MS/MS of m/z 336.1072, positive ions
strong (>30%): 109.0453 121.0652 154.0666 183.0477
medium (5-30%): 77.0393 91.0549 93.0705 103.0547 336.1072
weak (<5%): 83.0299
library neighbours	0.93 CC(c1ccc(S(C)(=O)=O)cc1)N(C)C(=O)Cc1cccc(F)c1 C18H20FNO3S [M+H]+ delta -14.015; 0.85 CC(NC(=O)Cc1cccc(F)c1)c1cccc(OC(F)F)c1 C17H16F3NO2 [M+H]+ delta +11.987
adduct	[M+H]+
formula	C17H18FNO3S
fragments	183.0477 C9H11O2S+, 154.0666 C8H9FNO+, 121.0652 C8H9O+, 109.0453 C7H6F+, 103.0547 C8H7+
diagnostic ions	109.0453 = fluorobenzyl
rdbe	9
name	2-(3-fluorophenyl)-N-[1-(4-methanesulfonylphenyl)ethyl]acetamide
smiles	CC(NC(=O)Cc1cccc(F)c1)c1ccc(S(C)(=O)=O)cc1
instrument	Bruker timsTOF Pro 2
collision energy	stepped 20/40/60 eV
ccs	185.6
